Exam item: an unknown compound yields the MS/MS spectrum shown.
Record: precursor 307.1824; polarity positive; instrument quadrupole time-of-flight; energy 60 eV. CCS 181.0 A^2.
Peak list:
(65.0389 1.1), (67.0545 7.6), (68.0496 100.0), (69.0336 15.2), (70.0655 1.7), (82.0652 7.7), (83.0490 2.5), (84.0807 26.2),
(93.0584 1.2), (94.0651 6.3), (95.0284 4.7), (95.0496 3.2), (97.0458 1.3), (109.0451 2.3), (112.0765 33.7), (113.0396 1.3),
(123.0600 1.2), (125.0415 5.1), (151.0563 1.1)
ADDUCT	[M+H]+
FORMULA	C17H23FN2O2
SMILES	C1NCCC1CC(=O)N1CCC(Oc2cccc(F)c2)CC1
NAME	1-[4-(3-fluorophenoxy)piperidin-1-yl]-2-[(3S)-pyrrolidin-3-yl]ethan-1-one
